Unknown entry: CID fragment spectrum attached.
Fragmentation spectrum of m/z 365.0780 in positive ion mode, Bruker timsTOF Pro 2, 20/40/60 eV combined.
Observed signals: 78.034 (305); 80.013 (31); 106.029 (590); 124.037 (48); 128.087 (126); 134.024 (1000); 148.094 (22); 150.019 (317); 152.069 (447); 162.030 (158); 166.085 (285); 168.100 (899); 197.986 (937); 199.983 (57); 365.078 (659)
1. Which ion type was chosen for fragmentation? [M+H]+
2. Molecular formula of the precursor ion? C14H16F3N2O4S+
3. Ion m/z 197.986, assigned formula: C7H4NO4S+
4. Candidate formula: C14H15F3N2O4S
5. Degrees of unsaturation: 7
6. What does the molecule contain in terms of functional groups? sulfonamide, benzene ring, piperidine, trifluoromethyl
7. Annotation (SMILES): CC1C(C(F)(F)F)CCCN1S(=O)(=O)c1ccc2[nH]c(=O)oc2c1
